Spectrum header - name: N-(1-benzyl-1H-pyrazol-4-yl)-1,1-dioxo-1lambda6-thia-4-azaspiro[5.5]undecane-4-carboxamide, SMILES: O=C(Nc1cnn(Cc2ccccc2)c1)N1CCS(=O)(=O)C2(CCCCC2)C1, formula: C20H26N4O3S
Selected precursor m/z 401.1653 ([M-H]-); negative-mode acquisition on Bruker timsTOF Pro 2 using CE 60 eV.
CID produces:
63.963:108 81.033:999 107.013:170 110.097:46 144.045:30
Collision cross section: 202.3
